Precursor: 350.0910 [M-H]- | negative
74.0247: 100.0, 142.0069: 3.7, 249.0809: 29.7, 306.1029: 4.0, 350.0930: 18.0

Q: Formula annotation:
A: C16H18ClN3O4
Q: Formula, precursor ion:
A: C16H17ClN3O4-
Q: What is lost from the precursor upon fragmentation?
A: CO2 (carbon dioxide) to 306.1029
Q: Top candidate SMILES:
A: O=C(O)CNC(=O)CN1CCC(c2nc3cc(Cl)ccc3o2)CC1
Q: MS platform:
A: Orbitrap ID-X
Q: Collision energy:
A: 30% (normalized)
